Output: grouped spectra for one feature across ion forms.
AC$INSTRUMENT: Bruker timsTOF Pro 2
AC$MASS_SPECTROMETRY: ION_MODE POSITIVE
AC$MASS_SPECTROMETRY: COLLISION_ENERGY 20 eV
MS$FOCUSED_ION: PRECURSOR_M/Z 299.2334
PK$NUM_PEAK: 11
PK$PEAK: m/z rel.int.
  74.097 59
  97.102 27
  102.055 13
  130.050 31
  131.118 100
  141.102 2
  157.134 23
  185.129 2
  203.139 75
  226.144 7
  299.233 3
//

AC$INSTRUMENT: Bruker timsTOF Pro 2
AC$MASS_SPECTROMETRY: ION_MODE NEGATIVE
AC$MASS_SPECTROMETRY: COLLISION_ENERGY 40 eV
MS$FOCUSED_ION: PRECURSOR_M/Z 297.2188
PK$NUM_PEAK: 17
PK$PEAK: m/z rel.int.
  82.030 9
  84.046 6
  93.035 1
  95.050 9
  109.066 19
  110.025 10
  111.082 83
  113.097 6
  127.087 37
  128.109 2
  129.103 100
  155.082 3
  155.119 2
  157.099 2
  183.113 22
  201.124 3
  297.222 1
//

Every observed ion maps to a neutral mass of 298.2261 from 299.2334 as [M+H]+, 298.2261 from 297.2188 as [M-H]-.
FORMULA	C16H30N2O3
FRAGMENTS	from the [M-H]- precursor, 183.113 C9H15N2O2-; 129.103 C6H13N2O-; 127.087 C6H11N2O-; 111.082 C7H11O-; 109.066 C7H9O-
NAME	2-[(3-methylcyclohexyl)oxy]-N-{[(2-methylpropyl)carbamoyl]methyl}propanamide
SMILES	C(=O)(CNC(=O)C(C)OC1CCCC(C)C1)NCC(C)C
